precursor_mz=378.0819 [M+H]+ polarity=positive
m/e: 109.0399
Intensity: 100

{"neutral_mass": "377.0739", "formula": "C17H20BrN3O2", "precursor_ion": "C17H21BrN3O2+", "smiles": "Cn1cc(C(=O)NCC2(c3cccc(Br)c3)CCOCC2)cn1", "instrument": "Bruker timsTOF Pro 2", "collision_energy": "40 eV", "ccs": "180.8"}
